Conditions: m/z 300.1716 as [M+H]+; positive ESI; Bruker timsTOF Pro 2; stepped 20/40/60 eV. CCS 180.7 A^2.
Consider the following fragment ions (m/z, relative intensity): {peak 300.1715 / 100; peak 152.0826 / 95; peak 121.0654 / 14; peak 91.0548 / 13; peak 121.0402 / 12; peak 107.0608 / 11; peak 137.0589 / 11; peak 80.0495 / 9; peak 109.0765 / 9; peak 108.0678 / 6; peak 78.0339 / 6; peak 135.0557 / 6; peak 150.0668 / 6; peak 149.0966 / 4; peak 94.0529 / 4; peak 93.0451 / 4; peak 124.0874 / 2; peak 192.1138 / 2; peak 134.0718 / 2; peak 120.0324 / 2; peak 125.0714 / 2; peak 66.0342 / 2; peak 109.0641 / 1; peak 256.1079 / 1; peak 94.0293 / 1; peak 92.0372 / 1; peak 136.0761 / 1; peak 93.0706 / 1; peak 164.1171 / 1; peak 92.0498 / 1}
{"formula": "C17H21N3O2", "smiles": "CCC(NC(=O)c1ccnc(NC)c1)c1ccccc1OC", "name": "N-[1-(2-methoxyphenyl)propyl]-2-(methylamino)pyridine-4-carboxamide"}
